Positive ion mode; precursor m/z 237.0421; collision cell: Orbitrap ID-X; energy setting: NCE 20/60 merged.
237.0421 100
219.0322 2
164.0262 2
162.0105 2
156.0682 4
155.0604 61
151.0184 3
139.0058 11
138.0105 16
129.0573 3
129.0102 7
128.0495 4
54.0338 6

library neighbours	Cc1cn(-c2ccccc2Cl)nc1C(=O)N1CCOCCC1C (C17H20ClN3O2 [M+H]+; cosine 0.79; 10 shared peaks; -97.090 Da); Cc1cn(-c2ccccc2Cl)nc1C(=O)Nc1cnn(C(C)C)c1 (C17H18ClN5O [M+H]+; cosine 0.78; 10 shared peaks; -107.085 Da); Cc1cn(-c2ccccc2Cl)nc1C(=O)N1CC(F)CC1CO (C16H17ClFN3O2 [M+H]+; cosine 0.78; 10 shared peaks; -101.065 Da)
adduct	[M+H]+
formula	C11H9ClN2O2
fragments	156.0682 C10H8N2+; 155.0604 C10H7N2+
smiles	Cc1cn(-c2ccccc2Cl)nc1C(=O)O
